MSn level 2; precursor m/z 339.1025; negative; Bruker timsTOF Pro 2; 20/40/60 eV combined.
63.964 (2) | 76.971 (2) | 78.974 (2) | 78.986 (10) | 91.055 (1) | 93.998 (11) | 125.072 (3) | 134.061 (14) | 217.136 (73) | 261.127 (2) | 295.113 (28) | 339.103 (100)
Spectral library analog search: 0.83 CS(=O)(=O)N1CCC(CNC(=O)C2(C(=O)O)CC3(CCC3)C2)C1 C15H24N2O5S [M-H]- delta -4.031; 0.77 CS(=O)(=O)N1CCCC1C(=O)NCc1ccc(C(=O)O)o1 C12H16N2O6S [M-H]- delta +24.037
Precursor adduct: [M-H]-
Candidate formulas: C15H20N2O5S (+1.4 ppm), C10H15F3N6O4 (-2.7 ppm), C13H22FO7P (+3.1 ppm), C18H22F2S2 (-9.8 ppm); 85 CHNOPSFCl formulas within 10 ppm
Elemental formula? C15H20N2O5S
Top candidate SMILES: Cc1cc(C(=O)O)cc(C(=O)NCC2CCN(S(C)(=O)=O)C2)c1
